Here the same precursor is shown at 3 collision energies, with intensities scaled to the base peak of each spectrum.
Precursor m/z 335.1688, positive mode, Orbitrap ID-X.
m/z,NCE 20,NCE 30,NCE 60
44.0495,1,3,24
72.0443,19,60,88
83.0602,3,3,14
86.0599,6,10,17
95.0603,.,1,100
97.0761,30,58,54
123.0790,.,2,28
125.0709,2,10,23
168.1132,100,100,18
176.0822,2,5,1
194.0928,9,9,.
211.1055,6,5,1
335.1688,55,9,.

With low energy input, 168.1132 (C8H14N3O+) is the prominent product ion; with high energy input, 95.0603 (C5H7N2+) is.
1. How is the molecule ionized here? [M+H]+
2. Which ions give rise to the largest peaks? 168.1132 C8H14N3O+; 125.0709 C6H9N2O+; 123.0790 C6H9N3+; 97.0761 C5H9N2+; 95.0603 C5H7N2+; 86.0599 C4H8NO+; 83.0602 C4H7N2+; 72.0443 C3H6NO+
3. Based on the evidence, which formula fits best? C14H21F3N4O2
4. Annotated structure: Cn1nccc1C1CN(C(=O)NC(C(C)C)C(F)(F)F)CCO1
5. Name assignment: 2-(1-methyl-1H-pyrazol-5-yl)-N-[(2S)-1,1,1-trifluoro-3-methylbutan-2-yl]morpholine-4-carboxamide
